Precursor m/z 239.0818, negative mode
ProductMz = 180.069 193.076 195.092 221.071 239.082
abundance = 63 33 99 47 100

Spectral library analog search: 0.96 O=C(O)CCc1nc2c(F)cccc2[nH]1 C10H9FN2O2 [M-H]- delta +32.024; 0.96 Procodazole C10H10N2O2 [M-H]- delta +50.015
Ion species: [M-H]-
Neutral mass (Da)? 240.0899
Identify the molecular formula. C14H12N2O2
What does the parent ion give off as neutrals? H2O (water) to 221.071; CO2 (carbon dioxide) to 195.092
Ontology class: Alkaloids and derivatives > Harmala alkaloids
What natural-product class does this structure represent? Alkaloids / Tryptophan alkaloids
Can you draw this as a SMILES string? O=C(O)CCc1nccc2c1[nH]c1ccccc12
Name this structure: 3-(9H-pyrido(3,4-b)indol-1-yl)propanoic acid
Which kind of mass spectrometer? Orbitrap ID-X
Which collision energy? NCE 20/30/60 merged
